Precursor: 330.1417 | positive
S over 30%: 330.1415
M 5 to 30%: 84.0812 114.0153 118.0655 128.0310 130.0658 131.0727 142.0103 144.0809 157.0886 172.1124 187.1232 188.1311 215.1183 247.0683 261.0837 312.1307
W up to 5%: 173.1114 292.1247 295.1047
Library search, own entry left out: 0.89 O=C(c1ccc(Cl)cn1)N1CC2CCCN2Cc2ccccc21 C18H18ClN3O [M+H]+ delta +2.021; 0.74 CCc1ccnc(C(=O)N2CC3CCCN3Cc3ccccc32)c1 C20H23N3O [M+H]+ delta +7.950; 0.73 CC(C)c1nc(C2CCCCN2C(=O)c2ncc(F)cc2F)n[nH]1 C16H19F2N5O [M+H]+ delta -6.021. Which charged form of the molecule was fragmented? [M+H]+. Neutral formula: C18H17F2N3O. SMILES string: c1(C(=O)N2CC3CCCN3Cc3ccccc32)ncc(F)cc1F. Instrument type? Bruker timsTOF Pro 2. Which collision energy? 20/40/60 eV combined. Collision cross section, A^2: 168.7.
